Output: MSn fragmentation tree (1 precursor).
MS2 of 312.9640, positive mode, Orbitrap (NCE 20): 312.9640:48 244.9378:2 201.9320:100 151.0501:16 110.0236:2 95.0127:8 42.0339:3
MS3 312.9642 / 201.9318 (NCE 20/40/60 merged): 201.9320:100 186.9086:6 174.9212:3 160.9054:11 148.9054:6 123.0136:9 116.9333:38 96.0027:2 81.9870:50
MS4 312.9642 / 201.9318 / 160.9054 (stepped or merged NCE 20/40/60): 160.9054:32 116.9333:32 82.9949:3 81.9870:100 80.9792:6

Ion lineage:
C11H10BrN2O2S+, minus C5H5NO2 gives C6H5BrNS+, minus C2H3N gives C4H2BrS+
Adduct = [M+H]+
Formula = C11H9BrN2O2S
Smiles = CC(=NNC(=O)c1ccco1)c1ccc(Br)s1
